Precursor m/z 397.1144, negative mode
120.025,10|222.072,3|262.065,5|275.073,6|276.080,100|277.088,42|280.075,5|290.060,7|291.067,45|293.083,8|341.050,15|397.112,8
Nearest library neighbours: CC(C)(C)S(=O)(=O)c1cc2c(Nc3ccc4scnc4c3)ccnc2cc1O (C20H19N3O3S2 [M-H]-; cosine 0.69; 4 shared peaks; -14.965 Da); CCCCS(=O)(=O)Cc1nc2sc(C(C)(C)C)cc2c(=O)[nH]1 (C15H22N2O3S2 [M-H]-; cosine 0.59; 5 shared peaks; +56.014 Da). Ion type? [M-H]-. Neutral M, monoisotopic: 398.1213. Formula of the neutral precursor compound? C20H19FN4O2S. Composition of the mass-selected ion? C20H18FN4O2S-. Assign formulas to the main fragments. 275.073 C16H8FN4-; 120.025 C7H3FN-. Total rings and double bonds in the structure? 13. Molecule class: Aminoquinolines and derivatives. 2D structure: CC(C)(C)S(=O)(=O)c1ccc2nccc(Nc3n[nH]c4ccc(F)cc34)c2c1. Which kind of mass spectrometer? Orbitrap ID-X. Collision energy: NCE 45%.
